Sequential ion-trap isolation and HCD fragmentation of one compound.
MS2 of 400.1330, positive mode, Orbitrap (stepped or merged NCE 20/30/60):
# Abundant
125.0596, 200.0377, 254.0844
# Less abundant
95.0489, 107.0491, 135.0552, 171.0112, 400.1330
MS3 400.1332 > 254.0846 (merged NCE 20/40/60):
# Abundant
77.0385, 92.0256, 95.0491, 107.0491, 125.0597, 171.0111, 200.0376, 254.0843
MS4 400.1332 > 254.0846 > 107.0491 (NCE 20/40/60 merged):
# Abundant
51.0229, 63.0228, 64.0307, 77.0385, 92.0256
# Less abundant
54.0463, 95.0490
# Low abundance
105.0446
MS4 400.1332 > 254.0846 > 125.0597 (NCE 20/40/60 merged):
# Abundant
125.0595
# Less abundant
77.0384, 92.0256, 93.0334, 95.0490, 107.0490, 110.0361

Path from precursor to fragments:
C20H22N3O4S+ -(C8H6N2O)-> C12H16NO3S+ -(C5H9NO2S)-> C7H7O+
Question: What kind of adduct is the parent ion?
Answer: [M+H]+
Question: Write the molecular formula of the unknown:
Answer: C20H21N3O4S
Question: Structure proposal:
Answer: N1(S(=O)(=O)c2cccc(OC)c2)CCCC(n2cnc3ccccc3c2=O)C1
